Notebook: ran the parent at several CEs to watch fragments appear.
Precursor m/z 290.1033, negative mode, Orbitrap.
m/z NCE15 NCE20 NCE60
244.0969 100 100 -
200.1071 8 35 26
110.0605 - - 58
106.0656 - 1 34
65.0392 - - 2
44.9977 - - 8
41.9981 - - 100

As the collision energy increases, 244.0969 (C14H14NO3-) gives way to 41.9981 (CNO-) as the dominant ion.
Q: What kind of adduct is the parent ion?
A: [M+HCOO]-
Q: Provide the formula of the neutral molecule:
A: C14H15NO3
Q: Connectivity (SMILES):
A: Cc1ccc(NC(=O)C2CC=CC2)cc1C(=O)O
